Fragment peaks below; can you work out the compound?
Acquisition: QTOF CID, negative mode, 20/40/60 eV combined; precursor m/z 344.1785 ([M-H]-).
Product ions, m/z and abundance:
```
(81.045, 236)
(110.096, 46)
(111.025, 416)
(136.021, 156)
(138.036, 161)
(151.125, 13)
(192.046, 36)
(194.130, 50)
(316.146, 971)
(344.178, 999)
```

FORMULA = C19H24FN3O2
GROUPS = amide, benzene ring, pyrazole, aryl fluoride
SMILES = CCC(CC)n1nc(C)cc1C(=O)NC1CCOc2c(F)cccc21
